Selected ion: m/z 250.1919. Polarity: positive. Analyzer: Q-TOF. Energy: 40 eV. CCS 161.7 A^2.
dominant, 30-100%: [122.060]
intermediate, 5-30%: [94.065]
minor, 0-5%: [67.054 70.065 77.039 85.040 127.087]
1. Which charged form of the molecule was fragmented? [M+H]+
2. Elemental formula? C14H23N3O
3. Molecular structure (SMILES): c1cc(C(=O)N(CCC)C2CCNC2)n(C)c1C
